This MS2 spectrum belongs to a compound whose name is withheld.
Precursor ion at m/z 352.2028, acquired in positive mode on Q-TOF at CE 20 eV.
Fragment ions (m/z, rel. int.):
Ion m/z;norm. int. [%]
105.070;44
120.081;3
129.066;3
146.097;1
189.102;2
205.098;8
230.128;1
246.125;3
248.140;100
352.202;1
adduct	[M+H]+
formula	C21H25N3O2
smiles	c1cccc(N2CCN(C(=O)C(=O)N(C)C(C)c3ccccc3)CC2)c1
